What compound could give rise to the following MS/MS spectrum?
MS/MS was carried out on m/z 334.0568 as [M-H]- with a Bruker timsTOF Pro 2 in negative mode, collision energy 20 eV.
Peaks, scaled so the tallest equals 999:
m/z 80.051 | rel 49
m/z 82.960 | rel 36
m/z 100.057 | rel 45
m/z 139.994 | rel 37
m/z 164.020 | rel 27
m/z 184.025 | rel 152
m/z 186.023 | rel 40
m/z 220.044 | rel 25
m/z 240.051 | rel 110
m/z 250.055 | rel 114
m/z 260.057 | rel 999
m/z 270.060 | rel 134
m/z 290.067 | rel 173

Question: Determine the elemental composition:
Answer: C13H15F2NO5S
Question: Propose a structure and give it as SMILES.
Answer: COc1ccc(S(=O)(=O)NC2(C)CC(F)(F)C2)cc1C(=O)O
